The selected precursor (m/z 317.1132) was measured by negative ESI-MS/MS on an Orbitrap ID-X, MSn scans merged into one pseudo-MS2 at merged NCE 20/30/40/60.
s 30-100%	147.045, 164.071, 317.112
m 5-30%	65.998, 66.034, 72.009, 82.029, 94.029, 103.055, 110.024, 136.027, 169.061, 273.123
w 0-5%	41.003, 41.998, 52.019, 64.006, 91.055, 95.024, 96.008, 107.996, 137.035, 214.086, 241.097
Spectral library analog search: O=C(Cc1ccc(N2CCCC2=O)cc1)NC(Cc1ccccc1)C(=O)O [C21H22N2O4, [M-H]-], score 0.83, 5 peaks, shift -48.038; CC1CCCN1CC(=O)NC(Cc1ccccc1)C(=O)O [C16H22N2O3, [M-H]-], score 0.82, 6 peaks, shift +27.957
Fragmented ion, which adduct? [M-H]-
So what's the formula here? C16H18N2O5
Label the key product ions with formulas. 164.071 C9H10NO2-, 147.045 C9H7O2-, 72.009 C2H2NO2-
Key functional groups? carboxylic acid; amide; methoxy; benzene ring
SMILES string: COc1cc(CCC(=O)NC(Cc2ccccc2)C(=O)O)on1
